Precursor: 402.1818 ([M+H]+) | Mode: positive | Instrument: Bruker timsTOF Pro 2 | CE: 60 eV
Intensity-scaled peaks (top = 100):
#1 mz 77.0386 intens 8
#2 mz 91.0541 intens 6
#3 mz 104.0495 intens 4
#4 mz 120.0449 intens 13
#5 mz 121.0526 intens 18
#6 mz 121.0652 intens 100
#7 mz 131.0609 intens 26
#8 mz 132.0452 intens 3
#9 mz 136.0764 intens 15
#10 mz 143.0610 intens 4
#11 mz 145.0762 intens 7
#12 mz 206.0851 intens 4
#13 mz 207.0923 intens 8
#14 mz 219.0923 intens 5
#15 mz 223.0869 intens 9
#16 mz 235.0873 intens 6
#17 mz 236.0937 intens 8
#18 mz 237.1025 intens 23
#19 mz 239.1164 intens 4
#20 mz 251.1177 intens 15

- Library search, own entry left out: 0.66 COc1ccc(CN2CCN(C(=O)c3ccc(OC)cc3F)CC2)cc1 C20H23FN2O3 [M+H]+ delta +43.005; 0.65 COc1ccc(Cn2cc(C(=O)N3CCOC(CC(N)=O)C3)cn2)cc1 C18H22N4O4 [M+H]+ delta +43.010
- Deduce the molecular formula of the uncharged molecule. C24H23N3O3
- Peak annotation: 251.1177 C16H15N2O+, 237.1025 C15H13N2O+, 223.0869 C14H11N2O+, 136.0764 C8H10NO+, 131.0609 C8H7N2+, 121.0652 C8H9O+, 121.0526 C7H7NO+, 120.0449 C7H6NO+
- Fingerprint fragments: 121.0652 = methoxybenzyl; 77.0386 = phenyl
- Deduced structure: COc1ccc(Cc2nc3ccccc3n2CC(=O)Nc2ccccc2OC)cc1
